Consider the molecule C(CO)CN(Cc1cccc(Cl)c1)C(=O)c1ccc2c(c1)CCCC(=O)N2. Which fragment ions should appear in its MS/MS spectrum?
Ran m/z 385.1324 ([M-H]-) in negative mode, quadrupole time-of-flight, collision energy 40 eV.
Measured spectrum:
below 5%: 166.008
5-30%: 229.098, 204.066, 159.068, 188.072, 201.067
above 30% of base peak: 160.077, 327.091
CCS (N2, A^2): 202.2
